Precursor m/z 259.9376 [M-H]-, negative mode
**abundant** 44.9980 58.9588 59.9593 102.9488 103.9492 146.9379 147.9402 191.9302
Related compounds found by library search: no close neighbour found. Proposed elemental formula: C5H3N5O2S3. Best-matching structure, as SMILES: Nc1nnc(Sc2ncc([N+](=O)[O-])s2)s1. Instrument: Orbitrap ID-X, MSn scans merged into one pseudo-MS2. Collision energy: merged NCE 15/20/40/60.
